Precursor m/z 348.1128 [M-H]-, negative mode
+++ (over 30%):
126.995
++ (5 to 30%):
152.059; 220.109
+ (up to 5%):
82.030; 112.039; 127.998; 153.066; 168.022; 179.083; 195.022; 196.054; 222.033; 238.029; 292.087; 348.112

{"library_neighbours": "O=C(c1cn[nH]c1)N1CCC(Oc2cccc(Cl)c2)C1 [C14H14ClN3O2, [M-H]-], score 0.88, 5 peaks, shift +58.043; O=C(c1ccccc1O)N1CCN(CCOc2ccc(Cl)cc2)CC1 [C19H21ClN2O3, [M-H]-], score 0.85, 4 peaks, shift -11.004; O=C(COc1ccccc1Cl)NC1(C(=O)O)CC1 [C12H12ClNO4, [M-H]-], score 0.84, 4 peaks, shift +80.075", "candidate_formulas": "C17H20ClN3O3 (+2.2 ppm), C13H24ClF3NO2P (+4.4 ppm), C22H20ClNO (-9.4 ppm); 81 CHNOPSFCl formulas within 10 ppm", "formula": "C17H20ClN3O3", "fragments": "220.109 C11H14N3O2-, 168.022 C8H7ClNO-, 126.995 C6H4ClO-", "smiles": "CCc1onc(C)c1NC(=O)N1CCC(Oc2ccccc2Cl)C1", "name": "3-(2-chlorophenoxy)-N-(5-ethyl-3-methyl-1,2-oxazol-4-yl)pyrrolidine-1-carboxamide", "instrument": "Bruker timsTOF Pro 2", "collision_energy": "20 eV", "ccs": "187.7"}
